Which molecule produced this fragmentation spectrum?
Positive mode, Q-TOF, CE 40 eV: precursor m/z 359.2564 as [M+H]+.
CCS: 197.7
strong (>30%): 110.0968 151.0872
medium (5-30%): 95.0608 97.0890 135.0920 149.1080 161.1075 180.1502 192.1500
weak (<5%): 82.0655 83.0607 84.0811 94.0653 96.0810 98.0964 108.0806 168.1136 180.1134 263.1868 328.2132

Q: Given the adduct [M+H]+, what is the neutral mass? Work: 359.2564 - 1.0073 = 358.2491 Da.
Considering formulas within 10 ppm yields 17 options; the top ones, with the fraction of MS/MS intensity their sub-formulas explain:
C16H31FN6O2 -0.4 ppm, 95%
C17H35N4O2P -1.8 ppm, 95%
C11H32ClFN10 +2.0 ppm, 44%
C19H30N6O +2.8 ppm, 100%
C16H34N6OS -6.6 ppm, 95%
Fragment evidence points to C19H30N6O; deviation +2.8 ppm, 8 rings plus double bonds.
Peak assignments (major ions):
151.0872 C8H11N2O+, loss of C11H20N4
149.1080 C9H13N2+, loss of C10H18N4O
135.0920 C8H11N2+, loss of C11H20N4O
110.0968 C7H12N+, loss of C12H19N5O
95.0608 C5H7N2+, loss of C14H24N4O
Final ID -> CC(C)c1cc(C(=O)NCC2CCCN(C)C2c2ccnn2C)n(C)n1 | C19H30N6O
